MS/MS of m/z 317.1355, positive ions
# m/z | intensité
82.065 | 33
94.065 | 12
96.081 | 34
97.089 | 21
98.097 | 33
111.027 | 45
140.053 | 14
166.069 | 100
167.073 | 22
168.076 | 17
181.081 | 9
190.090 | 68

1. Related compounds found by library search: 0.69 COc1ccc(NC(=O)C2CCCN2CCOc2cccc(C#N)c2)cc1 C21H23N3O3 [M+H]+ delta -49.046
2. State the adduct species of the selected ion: [M+H]+
3. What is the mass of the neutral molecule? 316.1279
4. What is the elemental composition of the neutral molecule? C14H24N2O2S2
5. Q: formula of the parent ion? C14H25N2O2S2+
6. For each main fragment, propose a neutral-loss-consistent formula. 190.090 C8H16NO2S+; 166.069 C9H12NS+; 111.027 C6H7S+; 98.097 C6H12N+; 96.081 C6H10N+
7. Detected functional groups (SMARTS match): sulfone; tertiary amine; thiazole
8. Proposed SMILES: C(C)c1nc2c(s1)C(N(C)CCS(=O)(=O)CC)CCC2
9. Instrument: Bruker timsTOF Pro 2
10. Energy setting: 40 eV
11. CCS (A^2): 170.1
